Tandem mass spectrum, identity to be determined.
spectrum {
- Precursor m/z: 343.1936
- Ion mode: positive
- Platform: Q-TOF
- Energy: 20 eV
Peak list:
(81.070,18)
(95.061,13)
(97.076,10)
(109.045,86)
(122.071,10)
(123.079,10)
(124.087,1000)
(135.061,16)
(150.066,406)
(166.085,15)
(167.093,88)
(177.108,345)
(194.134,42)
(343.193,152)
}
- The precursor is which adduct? [M+H]+
- Write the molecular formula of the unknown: C19H23FN4O
- Putative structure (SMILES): Cc1nccc(CNC(=O)NC(c2ccccc2F)C2CCCC2)n1
- Proper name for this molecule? 1-[cyclopentyl(2-fluorophenyl)methyl]-3-[(2-methylpyrimidin-4-yl)methyl]urea
